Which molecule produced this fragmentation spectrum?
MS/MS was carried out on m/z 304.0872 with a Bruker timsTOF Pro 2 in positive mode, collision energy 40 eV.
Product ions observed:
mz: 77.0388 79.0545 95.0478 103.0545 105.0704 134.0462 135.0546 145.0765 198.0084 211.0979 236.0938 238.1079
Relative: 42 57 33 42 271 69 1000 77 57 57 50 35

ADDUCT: [M+H]+
NEUTRAL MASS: 303.0790
PRECURSOR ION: C13H14N5O2S+
FRAGMENTS: 198.0084 C5H4N5O2S+, 134.0462 C5H4N5+, 105.0704 C8H9+
DIAGNOSTIC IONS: 77.0388 = phenyl
FORMULA: C13H13N5O2S
RDBE: 10
GROUPS: aniline nitrogen, sulfonamide, benzene ring, pyrimidine
NAME: 2,5-dimethyl-N-{[1,2,4]triazolo[1,5-a]pyrimidin-2-yl}benzene-1-sulfonamide
SMILES: Cc1ccc(C)c(S(=O)(=O)Nc2nc3ncccn3n2)c1
